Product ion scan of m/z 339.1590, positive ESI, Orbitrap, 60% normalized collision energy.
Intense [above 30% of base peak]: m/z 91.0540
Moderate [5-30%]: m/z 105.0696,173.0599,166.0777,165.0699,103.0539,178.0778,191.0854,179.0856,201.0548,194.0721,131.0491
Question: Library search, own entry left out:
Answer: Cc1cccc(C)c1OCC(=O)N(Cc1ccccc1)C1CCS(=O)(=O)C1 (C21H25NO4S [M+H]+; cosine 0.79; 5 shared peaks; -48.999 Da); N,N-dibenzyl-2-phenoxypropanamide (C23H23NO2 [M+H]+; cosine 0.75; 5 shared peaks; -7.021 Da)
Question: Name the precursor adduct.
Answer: [M+H-H2O]+
Question: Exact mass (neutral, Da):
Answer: 356.1624
Question: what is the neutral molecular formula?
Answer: C21H24O5
Question: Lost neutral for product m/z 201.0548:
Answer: C9H14O
Question: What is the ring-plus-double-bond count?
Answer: 10
Question: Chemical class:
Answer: Phenylpropanoids and polyketides / Stilbenes
Question: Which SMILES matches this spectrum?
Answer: COc1cc(CCc2ccccc2)c(C(=O)O)c2c1CC(C(C)(C)O)O2
